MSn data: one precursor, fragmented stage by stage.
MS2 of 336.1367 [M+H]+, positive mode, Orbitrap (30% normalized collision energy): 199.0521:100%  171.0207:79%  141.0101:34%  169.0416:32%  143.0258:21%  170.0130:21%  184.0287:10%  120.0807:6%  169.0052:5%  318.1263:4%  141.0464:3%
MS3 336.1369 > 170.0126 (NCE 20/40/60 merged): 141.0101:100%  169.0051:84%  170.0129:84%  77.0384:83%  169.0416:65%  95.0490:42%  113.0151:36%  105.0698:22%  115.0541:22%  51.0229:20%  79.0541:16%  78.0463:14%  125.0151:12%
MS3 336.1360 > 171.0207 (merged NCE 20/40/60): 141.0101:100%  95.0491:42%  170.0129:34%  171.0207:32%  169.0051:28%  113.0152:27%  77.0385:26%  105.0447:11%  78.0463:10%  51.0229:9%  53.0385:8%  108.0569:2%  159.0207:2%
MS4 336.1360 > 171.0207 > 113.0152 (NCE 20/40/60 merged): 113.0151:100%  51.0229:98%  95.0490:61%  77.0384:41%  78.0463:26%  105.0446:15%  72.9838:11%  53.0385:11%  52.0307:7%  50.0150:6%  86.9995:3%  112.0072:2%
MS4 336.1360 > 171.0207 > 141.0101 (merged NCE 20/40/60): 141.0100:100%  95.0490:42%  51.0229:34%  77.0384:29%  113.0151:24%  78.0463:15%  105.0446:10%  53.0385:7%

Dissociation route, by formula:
C18H23ClNO3+ -(C10H16NO)-> C8H7ClO2+
C18H23ClNO3+ -(C10H15NO)-> C8H8ClO2+ -(C2H2O2)-> C6H6Cl+
C18H23ClNO3+ -(C10H15NO)-> C8H8ClO2+ -(CH2O)-> C7H6ClO+
formula: C18H22ClNO3
smiles: CCOc1c(CNCC(O)c2ccccc2)cc(Cl)cc1OC
